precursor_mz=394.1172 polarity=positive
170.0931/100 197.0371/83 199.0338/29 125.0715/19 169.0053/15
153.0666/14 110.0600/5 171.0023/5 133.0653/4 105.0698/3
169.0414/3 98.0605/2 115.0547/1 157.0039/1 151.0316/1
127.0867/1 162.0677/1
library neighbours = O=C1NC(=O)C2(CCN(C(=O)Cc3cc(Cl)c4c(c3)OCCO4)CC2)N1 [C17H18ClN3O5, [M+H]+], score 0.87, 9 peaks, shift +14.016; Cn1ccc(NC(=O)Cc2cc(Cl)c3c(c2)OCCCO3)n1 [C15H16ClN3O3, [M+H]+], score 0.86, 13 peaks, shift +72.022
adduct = [M+H]+
formula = C18H20ClN3O5
fragments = 197.0371 C10H10ClO2+; 170.0931 C7H12N3O2+; 169.0053 C8H6ClO2+; 153.0666 C7H9N2O2+; 133.0653 C9H9O+; 125.0715 C6H9N2O+; 110.0600 C6H8NO+
groups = amide; imide; urea; benzene ring; piperidine; aryl chloride
smiles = c1c(CC(=O)N2CCC3(CC2)NC(=O)NC3=O)cc2c(c1Cl)OCCCO2
instrument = Bruker timsTOF Pro 2
collision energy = 40 eV
ccs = 197.9
